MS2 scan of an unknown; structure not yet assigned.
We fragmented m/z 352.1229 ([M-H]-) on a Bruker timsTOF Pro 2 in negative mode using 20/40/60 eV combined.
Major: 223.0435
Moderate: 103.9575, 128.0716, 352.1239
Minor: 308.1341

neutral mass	353.1297
formula	C17H23NO5S
name	1-[2-(3-phenylpropanesulfonyl)acetyl]piperidine-2-carboxylic acid
smiles	O=C(O)C1CCCCN1C(=O)CS(=O)(=O)CCCc1ccccc1
